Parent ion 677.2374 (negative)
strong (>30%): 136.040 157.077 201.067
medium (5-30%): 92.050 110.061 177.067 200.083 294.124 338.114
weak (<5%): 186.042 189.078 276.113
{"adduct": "[2M-H]-", "neutral_mass": "339.1219", "formula": "C18H17N3O4", "precursor_ion": "C36H33N6O8-", "groups": "carboxylic acid; amide; benzene ring; furan; pyrazole", "smiles": "C(=O)(NCc1cc(C(=O)O)c(C)o1)c1cnn(-c2ccccc2)c1C", "instrument": "Bruker timsTOF Pro 2", "collision_energy": "60 eV", "ccs": "261.3"}
